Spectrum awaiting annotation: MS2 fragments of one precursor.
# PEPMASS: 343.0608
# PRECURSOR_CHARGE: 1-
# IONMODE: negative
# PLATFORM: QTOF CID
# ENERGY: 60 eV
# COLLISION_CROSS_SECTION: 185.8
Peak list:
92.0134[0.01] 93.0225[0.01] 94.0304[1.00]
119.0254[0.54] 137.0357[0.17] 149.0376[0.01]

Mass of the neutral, [M-H]- basis: 343.0608 + 1.0073 = 344.0681 Da
118 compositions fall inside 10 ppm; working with C16H13ClN4O3 (+1.3 ppm; RDBE 12).
The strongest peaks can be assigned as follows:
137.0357 C6H5N2O2-, loss of C10H7ClN2O
119.0254 C6H3N2O-, loss of C10H9ClN2O2
94.0304 C5H4NO-, loss of C11H8ClN3O2
Bond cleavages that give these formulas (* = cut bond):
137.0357 *NC(=O)c1ccc(O)nc1
119.0254 *NC(=O)c1ccc(*)nc1
94.0304 *c1ccc(O)nc1
Best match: c1cc(O)ncc1C(=O)NCCc1nc(-c2cccc(Cl)c2)no1 [C16H13ClN4O3]
